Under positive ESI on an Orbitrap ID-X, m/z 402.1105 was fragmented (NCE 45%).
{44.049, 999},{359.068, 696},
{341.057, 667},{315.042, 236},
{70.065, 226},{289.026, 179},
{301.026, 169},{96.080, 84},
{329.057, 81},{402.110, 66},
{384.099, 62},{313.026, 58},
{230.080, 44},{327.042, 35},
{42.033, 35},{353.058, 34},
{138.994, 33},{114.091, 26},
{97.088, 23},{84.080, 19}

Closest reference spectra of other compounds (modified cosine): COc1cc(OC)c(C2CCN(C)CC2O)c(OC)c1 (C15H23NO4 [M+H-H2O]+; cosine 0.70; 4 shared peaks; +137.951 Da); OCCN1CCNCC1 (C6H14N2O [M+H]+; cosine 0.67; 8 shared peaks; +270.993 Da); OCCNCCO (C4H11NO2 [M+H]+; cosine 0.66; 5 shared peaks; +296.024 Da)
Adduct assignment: [M+H]+
Neutral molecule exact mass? 401.1030
Neutral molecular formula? C21H20ClNO5
Annotated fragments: 359.068 C19H16ClO5+, 341.057 C19H14ClO4+, 44.049 C2H6N+
Class-specific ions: 70.065 = pyrrolinium (proline/pyrrolidine immonium)
Into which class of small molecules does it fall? Flavonoids / Flavones
2D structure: c1c(-c2ccccc2Cl)oc2c(C3CCN(C)C3CO)c(O)cc(O)c2c1=O
Which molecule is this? riviciclib
